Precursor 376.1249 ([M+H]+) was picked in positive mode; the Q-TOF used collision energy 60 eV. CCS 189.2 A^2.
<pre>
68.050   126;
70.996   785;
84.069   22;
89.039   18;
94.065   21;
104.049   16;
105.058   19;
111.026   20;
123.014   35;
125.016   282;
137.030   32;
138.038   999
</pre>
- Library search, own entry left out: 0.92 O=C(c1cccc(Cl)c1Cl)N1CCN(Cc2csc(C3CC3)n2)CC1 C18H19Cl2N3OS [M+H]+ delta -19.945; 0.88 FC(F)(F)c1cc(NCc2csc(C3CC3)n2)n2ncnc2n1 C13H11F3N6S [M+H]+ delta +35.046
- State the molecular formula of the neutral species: C19H22ClN3OS
- Which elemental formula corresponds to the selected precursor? C19H23ClN3OS+
- Structure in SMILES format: O=C(Cc1ccccc1Cl)N1CCN(Cc2csc(C3CC3)n2)CC1
- Which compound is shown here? 2-(2-chlorophenyl)-1-{4-[(2-cyclopropyl-1,3-thiazol-4-yl)methyl]piperazin-1-yl}ethan-1-one
